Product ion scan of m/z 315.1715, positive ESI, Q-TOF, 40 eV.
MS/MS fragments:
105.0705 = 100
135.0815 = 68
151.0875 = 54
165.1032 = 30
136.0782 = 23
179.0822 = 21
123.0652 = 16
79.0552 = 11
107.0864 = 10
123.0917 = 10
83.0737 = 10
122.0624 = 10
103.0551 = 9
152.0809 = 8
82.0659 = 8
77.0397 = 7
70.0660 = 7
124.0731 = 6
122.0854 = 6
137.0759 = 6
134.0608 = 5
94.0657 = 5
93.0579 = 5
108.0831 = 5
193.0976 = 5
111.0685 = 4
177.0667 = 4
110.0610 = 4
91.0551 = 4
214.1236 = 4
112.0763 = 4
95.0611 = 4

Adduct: [M+H]+
Precursor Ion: C18H23N2O3+
Formula: C18H22N2O3
Groups: amide; benzene ring; pyrrolidine
Smiles: Cc1ccc(OCC(=O)N2CCCC2c2cc(C)on2)c(C)c1
Name: 2-(2,4-dimethylphenoxy)-1-[2-(5-methyl-1,2-oxazol-3-yl)pyrrolidin-1-yl]ethan-1-one
